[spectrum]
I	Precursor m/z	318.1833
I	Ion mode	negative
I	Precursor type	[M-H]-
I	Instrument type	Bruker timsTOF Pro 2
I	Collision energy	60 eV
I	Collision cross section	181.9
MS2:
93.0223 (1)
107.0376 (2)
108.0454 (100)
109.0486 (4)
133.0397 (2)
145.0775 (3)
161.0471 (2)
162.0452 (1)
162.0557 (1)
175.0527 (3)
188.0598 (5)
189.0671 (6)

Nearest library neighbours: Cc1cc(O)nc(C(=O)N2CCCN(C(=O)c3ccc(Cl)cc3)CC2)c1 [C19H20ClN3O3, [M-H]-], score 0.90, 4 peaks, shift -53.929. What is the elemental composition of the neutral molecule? C17H25N3O3. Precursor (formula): C17H24N3O3-. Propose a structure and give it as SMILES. Cc1cc(O)nc(C(=O)N(CC2CC2)CC2CN(C)CCO2)c1. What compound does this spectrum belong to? N-(cyclopropylmethyl)-6-hydroxy-4-methyl-N-[(4-methylmorpholin-2-yl)methyl]pyridine-2-carboxamide.
